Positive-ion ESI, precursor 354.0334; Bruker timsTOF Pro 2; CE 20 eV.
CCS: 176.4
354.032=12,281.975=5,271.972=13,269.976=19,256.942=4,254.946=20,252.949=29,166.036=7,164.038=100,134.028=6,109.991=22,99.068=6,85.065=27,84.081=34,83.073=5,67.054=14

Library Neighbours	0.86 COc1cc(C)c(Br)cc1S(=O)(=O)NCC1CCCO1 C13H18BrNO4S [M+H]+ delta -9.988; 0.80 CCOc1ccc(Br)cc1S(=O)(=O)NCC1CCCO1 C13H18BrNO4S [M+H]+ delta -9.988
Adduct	[M+H]+
Candidate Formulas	C13H17Cl2NO4S (+1.7 ppm), C18H12NO3PS (-4.0 ppm), C8H11ClF3N3O7 (+6.7 ppm), C8H15Cl2F2N5O2S (-8.6 ppm), C17H8ClF4NO (+8.7 ppm); 133 CHNOPSFCl formulas within 10 ppm
Formula	C13H17Cl2NO4S
Smiles	C1CCOC1CNS(=O)(=O)c1cc(Cl)c(OCC)cc1Cl
